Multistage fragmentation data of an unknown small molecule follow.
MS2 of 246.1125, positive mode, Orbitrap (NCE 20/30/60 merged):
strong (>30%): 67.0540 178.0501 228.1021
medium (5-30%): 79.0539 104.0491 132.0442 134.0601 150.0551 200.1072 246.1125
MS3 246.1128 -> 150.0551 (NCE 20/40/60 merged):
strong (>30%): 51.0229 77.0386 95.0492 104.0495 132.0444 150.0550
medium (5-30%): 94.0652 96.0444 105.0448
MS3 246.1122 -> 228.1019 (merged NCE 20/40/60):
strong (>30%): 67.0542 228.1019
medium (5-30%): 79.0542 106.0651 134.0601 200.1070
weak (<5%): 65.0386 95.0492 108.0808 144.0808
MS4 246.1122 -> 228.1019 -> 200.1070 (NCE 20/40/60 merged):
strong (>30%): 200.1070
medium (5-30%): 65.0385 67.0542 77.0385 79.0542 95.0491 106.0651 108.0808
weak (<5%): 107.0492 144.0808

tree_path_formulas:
C14H16NO3+ -(C6H8O)-> C8H8NO2+
C14H16NO3+ -(H2O)-> C14H14NO2+ -(CO)-> C13H14NO+
How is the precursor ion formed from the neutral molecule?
[M+H]+
Identify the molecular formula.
C14H15NO3
Structure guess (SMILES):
Cc1ccc(NC(=O)C2CC=CC2)cc1C(=O)O
